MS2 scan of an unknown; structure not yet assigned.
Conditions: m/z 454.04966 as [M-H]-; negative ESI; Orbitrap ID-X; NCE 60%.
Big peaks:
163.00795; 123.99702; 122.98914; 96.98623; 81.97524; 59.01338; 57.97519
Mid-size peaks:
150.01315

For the [M-H]- case the neutral comes to 454.04966 + 1.0073 = 455.0569 Da.
Mass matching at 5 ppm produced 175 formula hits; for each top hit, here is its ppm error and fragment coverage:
C16H17N5O7S2 0.0 ppm, 100%
C12H13F4N9O2S2 -0.1 ppm, 100%
C19H14ClN7O3S +0.4 ppm, 100%
C14H11F2N9O5S -0.6 ppm, 100%
Tied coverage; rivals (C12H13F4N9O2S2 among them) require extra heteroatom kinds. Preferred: C16H17N5O7S2, 0.0 ppm, RDBE 11.
So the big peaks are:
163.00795 C6H3N4S-, loss of C10H13NO7S
150.01315 C6H4N3S-, loss of C10H12N2O7S
123.99702 C4H2N3S-, loss of C12H14N2O7S
122.98914 C4HN3S-, loss of C12H15N2O7S
96.98623 C3HN2S-, loss of C13H15N3O7S
81.97524 C3NS-, loss of C13H16N4O7S
59.01338 C2H3O2-, loss of C14H13N5O5S2; acetate or sugar cross-ring ion
57.97519 CNS-, loss of C15H16N4O7S
Biosynthetic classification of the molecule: Amino acids and Peptides / β-lactams
Taxa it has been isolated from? Melodinus khasianus, Melodinus cochinchinensis
The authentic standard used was cefotaxime, C16H17N5O7S2, SMILES CON=C(C(=O)NC1C(=O)N2C(C(=O)O)=C(COC(C)=O)CSC12)c1csc(N)n1.
